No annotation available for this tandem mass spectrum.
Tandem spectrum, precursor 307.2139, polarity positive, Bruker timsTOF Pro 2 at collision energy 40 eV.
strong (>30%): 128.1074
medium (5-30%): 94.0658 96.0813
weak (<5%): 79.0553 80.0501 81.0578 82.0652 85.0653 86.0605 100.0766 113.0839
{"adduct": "[M+H]+", "neutral_mass": "306.2056", "precursor_ion": "C16H27N4O2+", "fragments": "128.1074 C7H14NO+, 100.0766 C5H10NO+, 96.0813 C6H10N+, 94.0658 C6H8N+, 81.0578 C5H7N+", "formula": "C16H26N4O2", "rdbe": "6", "groups": "amide; methoxy; tertiary amine; pyridine; pyrrolidine", "smiles": "COC1CC(CN(C)CC(=O)NCc2cccnc2)N(C)C1"}
